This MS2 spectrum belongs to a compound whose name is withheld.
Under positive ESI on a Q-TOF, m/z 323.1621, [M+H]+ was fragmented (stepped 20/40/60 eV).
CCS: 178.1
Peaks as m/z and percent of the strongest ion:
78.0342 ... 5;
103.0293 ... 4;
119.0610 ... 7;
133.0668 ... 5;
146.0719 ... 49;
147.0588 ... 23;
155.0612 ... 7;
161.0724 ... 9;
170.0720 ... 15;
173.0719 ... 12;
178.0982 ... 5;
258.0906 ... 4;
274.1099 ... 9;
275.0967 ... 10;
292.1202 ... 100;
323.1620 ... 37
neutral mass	322.1542
precursor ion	C17H19N6O+
fragments	292.1202 C16H14N5O+, 274.1099 C16H12N5+, 173.0719 C10H9N2O+, 170.0720 C10H8N3+, 146.0719 C8H8N3+
neutral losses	CH5N (methylamine) to 292.1202
formula	C17H18N6O
rdbe	12
groups	amide; aniline nitrogen; nitrile; pyridine; piperazine
smiles	CNC(=O)c1cccnc1N1CCN(c2ncccc2C#N)CC1
